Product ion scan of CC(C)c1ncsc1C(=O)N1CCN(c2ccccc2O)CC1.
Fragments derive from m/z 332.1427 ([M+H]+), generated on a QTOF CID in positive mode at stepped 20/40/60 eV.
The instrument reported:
[65.039,3]
[98.006,7]
[99.027,27]
[109.011,4]
[126.001,3]
[126.037,20]
[127.021,5]
[136.022,10]
[154.032,100]
[156.029,5]
[289.101,2]
[332.143,44]
Ion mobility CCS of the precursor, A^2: 182.5
